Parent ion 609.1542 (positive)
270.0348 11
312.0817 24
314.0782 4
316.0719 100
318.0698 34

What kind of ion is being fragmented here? [2M+Na]+
What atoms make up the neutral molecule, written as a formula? C15H16ClNO3
Unsaturation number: 8
Instrument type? Bruker timsTOF Pro 2
Energy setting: stepped 20/40/60 eV
CCS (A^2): 243.4
